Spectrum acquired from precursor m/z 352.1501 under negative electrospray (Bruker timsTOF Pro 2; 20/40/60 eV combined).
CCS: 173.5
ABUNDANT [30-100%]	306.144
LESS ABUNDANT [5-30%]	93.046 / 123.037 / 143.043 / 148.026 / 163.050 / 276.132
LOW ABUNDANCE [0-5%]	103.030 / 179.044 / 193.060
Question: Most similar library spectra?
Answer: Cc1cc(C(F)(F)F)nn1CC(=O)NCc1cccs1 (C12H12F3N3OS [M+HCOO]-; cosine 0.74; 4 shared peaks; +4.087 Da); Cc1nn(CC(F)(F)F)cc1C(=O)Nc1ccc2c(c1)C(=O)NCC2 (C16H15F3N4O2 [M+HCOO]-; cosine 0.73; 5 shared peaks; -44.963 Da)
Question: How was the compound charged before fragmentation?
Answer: [M+HCOO]-
Question: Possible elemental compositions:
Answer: C13H20F3N3O2 (+3.7 ppm), C11H25N5OS2 (+6.0 ppm), C16H19F2N3O (+7.4 ppm); 21 CHNOPSFCl formulas within 10 ppm
Question: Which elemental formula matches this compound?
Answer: C13H20F3N3O2
Question: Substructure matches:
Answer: amide, alcohol, pyrazole, trifluoromethyl
Question: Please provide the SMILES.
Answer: CCC(C)(C)NC(=O)Cn1cc(CCO)c(C(F)(F)F)n1
